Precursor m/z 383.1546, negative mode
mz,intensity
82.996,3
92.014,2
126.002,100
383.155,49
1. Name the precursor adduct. [M-H]-
2. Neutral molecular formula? C20H24N4O2S
3. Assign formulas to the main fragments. 126.002 C5H4NOS-; 82.996 C4H3S-
4. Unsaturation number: 11
5. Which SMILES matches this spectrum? C1CCN(c2cccc(N3CCCC3)c2NC(=O)c2ccc(C(N)=O)s2)C1
6. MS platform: Bruker timsTOF Pro 2
7. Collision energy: stepped 20/40/60 eV
8. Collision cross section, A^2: 194.2
